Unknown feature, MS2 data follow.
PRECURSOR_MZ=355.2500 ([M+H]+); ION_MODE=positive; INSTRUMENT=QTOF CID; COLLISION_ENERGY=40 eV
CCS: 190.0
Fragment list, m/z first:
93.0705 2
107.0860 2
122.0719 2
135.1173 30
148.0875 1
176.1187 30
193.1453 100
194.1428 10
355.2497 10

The [M+H]+ assignment implies a neutral mass of 355.2500 - 1.0073 = 354.2427 Da.
Accurate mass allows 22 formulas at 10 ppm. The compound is C21H30N4O (+2.2 ppm, 9 rings plus double bonds).
Observed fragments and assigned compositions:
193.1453 C10H17N4+, loss of C11H14O
176.1187 C10H14N3+, loss of C11H17NO
135.1173 C10H15+, loss of C11H16N4O
Fragment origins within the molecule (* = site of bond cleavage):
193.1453 *NC1CCCN(c2ccc(C)nn2)C1
176.1187 *C1CCCN(c2ccc(C)nn2)C1
135.1173 *C1C2CC3CC(C2)CC1C3
Everything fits Cc1ccc(N2CCCC(NC(=O)C3C4CC5CC(C4)CC3C5)C2)nn1, a C21H30N4O molecule.
